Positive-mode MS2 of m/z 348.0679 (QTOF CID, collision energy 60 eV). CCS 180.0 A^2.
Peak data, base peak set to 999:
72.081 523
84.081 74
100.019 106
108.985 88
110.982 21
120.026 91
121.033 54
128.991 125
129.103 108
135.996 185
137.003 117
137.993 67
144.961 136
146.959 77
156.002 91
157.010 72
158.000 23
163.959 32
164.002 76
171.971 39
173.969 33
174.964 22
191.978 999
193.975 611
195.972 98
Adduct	[M+H]+
Neutral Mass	347.0604
Precursor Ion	C14H17Cl2FN3O2+
Fragments	191.978 C7H5Cl2FN+, 144.961 C6H3Cl2+, 72.081 C4H10N+
Formula	C14H16Cl2FN3O2
Smiles	O=C(CNc1c(F)cc(Cl)cc1Cl)NCC(=O)N1CCCC1
Name	2-[(2,4-dichloro-6-fluorophenyl)amino]-N-[2-oxo-2-(pyrrolidin-1-yl)ethyl]acetamide
